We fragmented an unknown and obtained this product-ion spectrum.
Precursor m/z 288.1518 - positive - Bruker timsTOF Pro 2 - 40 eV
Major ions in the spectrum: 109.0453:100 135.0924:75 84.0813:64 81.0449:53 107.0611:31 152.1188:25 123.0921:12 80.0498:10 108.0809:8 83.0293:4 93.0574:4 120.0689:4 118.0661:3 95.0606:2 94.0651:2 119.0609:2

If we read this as [M+H]+, the neutral should be 288.1518 - 1.0073 = 287.1445 Da.
Accurate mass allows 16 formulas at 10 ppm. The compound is C16H18FN3O (+3.9 ppm, 9 rings plus double bonds).
Proposed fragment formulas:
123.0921 C7H11N2+, loss of C9H8FNO
109.0453 C7H6F+, loss of C9H13N3O; fluorobenzyl
108.0809 C7H10N+, loss of C9H9FN2O
93.0574 C6H7N+, loss of C10H12FN2O
84.0813 C5H10N+, loss of C11H9FN2O; tetrahydropyridinium (piperidine type)
81.0449 C4H5N2+, loss of C12H14FNO
80.0498 C5H6N+, loss of C11H13FN2O
Q: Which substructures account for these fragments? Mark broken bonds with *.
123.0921 *CCCC(*)c1cn[nH]c1
109.0453 *Cc1ccccc1F
84.0813 *C1CCCCN1*
81.0449 *C(*)c1cn[nH]c1
In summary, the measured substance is O=C(Cc1ccccc1F)N1CCCCC1c1cn[nH]c1, of composition C16H18FN3O.
